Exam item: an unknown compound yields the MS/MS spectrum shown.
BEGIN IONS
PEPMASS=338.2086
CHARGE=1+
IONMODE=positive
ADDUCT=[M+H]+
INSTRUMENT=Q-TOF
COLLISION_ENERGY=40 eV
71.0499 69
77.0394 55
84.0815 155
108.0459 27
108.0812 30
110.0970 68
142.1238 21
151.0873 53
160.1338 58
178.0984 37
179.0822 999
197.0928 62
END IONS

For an [M+H]+ ion, the uncharged species has mass 338.2086 - 1.0073 = 337.2013 Da.
25 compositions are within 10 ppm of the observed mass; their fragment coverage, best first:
C17H27N3O4 +3.5 ppm, 98%
C14H29ClFN5O -9.3 ppm, 80%
C15H24FN7O -3.9 ppm, 30%
C13H29FN5O2P -8.8 ppm, 30%
Taking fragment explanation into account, C17H27N3O4 ranks highest (+3.5 ppm; RDBE 6).
Main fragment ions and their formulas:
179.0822 C9H11N2O2+, loss of C8H17NO2
178.0984 C9H12N3O+, loss of C8H16O3
160.1338 C8H18NO2+, loss of C9H10N2O2
151.0873 C8H11N2O+, loss of C9H17NO3
110.0970 C7H12N+, loss of C10H16N2O4
84.0815 C5H10N+, loss of C12H18N2O4
77.0394 C6H5+, loss of C11H23N3O4
71.0499 C4H7O+, loss of C13H21N3O3
Substructure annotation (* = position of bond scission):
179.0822 *C(=O)c1c(CC)c(CC)n[nH]c1=O
160.1338 *N1CC(COC)OC(C)(C)C1
151.0873 *c1c(CC)c(CC)n[nH]c1=O
The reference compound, CCc1n[nH]c(=O)c(C(=O)N2CC(COC)OC(C)(C)C2)c1CC, has the formula C17H27N3O4.
